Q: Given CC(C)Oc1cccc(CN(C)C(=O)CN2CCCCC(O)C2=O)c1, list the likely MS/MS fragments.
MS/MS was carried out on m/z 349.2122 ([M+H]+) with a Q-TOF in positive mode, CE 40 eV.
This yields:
strong (>30%): 114.0919 [C6H12NO+] 142.0870 [C7H12NO2+]
medium (5-30%): 97.0648 [C6H9O+] 107.0495 [C7H7O+] 117.0704 [C9H9+] 128.1074 [C7H14NO+] 149.0966 [C10H13O+] 170.0818 [C8H12NO3+]
CCS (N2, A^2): 184.8
